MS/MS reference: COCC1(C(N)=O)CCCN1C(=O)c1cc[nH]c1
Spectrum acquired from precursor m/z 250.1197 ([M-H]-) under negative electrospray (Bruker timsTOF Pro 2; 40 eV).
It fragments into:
STRONG: [82.0664 157.0975]
MEDIUM: [66.0341 91.0318 108.0453 157.1015 160.0527 160.0552 232.1089]
WEAK: [110.0256 183.0787 250.1166]
